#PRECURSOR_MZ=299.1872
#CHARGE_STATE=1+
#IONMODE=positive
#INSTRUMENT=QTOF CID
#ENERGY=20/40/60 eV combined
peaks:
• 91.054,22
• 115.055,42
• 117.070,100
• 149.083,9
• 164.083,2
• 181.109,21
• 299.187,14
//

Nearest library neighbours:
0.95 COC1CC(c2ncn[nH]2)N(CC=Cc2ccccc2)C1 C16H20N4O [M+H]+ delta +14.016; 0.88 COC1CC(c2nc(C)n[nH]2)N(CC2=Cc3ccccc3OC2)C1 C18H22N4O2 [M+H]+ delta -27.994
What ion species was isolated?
[M+H]+
Which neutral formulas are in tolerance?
C17H22N4O (+1.9 ppm), C13H28ClFN2O2 (-8.1 ppm), C11H27ClN4O3 (+9.2 ppm); 18 CHNOPSFCl formulas within 10 ppm
Determine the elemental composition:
C17H22N4O
Annotate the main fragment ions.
117.070 C9H9+, 115.055 C9H7+, 91.054 C7H7+
Characteristic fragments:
91.054 = benzyl/tropylium
Structural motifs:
methoxy, tertiary amine, benzene ring, pyrrolidine
Predicted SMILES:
COC1CC(c2nc(C)n[nH]2)N(CC=Cc2ccccc2)C1
Title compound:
5-[(2S,4R)-4-methoxy-1-(3-phenylprop-2-en-1-yl)pyrrolidin-2-yl]-3-methyl-1H-1,2,4-triazole
